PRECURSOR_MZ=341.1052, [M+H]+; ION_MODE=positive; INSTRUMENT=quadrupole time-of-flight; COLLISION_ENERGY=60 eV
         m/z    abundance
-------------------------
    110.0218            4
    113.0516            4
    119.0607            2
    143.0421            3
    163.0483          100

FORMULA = C15H15F3N4S
GROUPS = thioether; benzene ring; imidazole; trifluoromethyl
SMILES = CCn1c(SCc2nccn2CC(F)(F)F)nc2ccccc21
